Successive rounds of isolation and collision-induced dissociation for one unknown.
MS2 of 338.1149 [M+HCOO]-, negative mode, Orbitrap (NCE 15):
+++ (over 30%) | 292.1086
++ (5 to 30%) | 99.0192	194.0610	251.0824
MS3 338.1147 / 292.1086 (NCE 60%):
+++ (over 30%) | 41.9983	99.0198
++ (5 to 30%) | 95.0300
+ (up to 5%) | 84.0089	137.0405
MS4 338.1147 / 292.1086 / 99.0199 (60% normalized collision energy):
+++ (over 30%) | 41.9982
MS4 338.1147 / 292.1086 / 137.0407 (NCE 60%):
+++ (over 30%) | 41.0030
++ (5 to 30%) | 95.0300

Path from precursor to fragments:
C15H17FN3O5-, minus CH2O2 gives C14H15FN3O3-, minus C6H9N3O2 gives C8H6FO-
FORMULA	C14H16FN3O3
SMILES	Cc1nocc1NC(=O)NCC(C)(O)c1ccc(F)cc1
